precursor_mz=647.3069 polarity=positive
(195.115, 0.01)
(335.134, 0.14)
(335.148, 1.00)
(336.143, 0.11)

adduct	[2M+Na]+
formula	C17H20N4O2
precursor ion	C34H40N8NaO4+
smiles	Cc1[nH]ncc1C(=O)NCC1CC(=O)N(C)C1c1ccccc1
instrument	Bruker timsTOF Pro 2
collision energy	40 eV
ccs	263.7
